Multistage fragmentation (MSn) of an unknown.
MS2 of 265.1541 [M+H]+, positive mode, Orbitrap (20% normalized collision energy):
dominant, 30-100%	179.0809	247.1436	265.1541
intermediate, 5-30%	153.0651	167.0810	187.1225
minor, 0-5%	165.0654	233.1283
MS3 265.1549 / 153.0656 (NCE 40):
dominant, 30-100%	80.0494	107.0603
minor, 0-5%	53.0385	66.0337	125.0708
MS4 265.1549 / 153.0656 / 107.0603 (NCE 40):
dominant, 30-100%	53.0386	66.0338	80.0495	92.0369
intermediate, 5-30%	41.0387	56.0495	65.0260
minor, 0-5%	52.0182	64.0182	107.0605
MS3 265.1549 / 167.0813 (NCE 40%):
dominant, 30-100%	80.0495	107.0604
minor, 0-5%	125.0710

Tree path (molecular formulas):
C14H21N2O3+, minus C7H12O gives C7H9N2O2+, minus CH2O2 gives C6H7N2+
C14H21N2O3+, minus C6H10O gives C8H11N2O2+
Formula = C14H20N2O3
Smiles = COC(=O)c1cccc(N(C)CC2CCCC2O)n1
